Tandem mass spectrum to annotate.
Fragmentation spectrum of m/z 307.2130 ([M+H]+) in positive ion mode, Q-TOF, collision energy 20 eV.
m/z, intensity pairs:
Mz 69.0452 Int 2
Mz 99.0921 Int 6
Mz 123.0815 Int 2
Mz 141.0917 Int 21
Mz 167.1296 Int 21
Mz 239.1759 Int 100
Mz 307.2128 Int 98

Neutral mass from [M+H]+: 307.2130 - 1.0073 = 306.2057 Da.
Considering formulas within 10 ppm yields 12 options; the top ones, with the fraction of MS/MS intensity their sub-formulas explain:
C16H26N4O2 +0.5 ppm, 100%
C9H26N10S -1.8 ppm, 100%
C11H27ClN8 +3.3 ppm, 71%
C14H31N2O3P -4.9 ppm, 33%
C9H23FN10O +5.5 ppm, 86%
Fragment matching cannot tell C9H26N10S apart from C16H26N4O2; the correct formula is C16H26N4O2 (+0.5 ppm, RDBE 6).
Main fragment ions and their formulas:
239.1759 C13H23N2O2+, loss of C3H4N2
167.1296 C8H15N4+, loss of C8H12O2
141.0917 C8H13O2+, loss of C8H14N4
99.0921 C5H11N2+, loss of C11H16N2O2
Substructure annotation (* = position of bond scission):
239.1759 *C1CN(C(=O)CCC2CCCCO2)CCN1C
167.1296 *N1CCN(C)C(c2ncc[nH]2)C1
141.0917 *C(=O)CCC1CCCCO1
99.0921 *C1CN(*)CCN1C
The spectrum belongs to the C16H26N4O2 compound CN1CCN(C(=O)CCC2CCCCO2)CC1c1ncc[nH]1.
